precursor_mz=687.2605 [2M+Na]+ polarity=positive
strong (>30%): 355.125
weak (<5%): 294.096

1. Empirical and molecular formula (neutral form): C15H19F3N2O3
2. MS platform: Bruker timsTOF Pro 2
3. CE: 20/40/60 eV combined
4. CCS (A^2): 253.3
